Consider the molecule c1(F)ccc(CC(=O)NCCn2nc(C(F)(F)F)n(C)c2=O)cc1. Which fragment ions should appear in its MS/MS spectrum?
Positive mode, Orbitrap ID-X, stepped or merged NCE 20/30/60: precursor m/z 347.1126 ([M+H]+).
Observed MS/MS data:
42.034 6
44.049 4
109.045 61
137.032 9
180.082 5
194.054 61
211.080 100
329.102 3
347.113 21
